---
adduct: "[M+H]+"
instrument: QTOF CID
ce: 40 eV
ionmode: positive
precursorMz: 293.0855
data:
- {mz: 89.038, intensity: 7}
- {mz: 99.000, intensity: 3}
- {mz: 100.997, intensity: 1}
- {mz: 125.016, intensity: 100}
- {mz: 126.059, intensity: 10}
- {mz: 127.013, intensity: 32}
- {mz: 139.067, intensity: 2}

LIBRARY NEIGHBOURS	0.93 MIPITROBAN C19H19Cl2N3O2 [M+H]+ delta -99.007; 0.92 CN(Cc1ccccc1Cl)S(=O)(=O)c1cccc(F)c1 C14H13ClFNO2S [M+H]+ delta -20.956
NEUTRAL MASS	292.0779
FORMULA	C15H14ClFN2O
SMILES	CC(=O)Nc1cc(NCc2ccccc2Cl)ccc1F
